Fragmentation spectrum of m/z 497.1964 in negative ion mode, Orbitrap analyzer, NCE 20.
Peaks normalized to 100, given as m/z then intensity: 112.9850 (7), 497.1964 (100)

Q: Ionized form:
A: [M-H]-
Q: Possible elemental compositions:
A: C29H32F2O3S (-0.7 ppm), C23H33F2N4O2PS (+1.4 ppm), C21H31ClF4N4O3 (+3.2 ppm), C25H35ClO8 (+3.3 ppm), C32H26N4O2 (-3.8 ppm); 163 CHNOPSFCl formulas within 5 ppm
Q: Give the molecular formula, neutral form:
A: C32H26N4O2
